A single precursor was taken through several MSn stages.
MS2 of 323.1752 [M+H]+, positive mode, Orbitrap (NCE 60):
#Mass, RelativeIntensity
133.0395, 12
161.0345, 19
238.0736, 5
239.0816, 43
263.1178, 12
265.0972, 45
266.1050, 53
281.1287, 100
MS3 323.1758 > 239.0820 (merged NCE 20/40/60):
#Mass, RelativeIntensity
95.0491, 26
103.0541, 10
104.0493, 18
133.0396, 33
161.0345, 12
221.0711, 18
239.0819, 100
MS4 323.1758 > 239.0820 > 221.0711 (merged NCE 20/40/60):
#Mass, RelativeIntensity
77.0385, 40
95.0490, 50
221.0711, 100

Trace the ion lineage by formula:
C20H23N2O2+ -(C6H12)-> C14H11N2O2+ -(H2O)-> C14H9N2O+
Anyone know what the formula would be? C20H22N2O2
Any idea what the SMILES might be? c1cc(-c2nc(=O)n(C(C)C)c3ccc(O)cc23)ccc1C(C)C
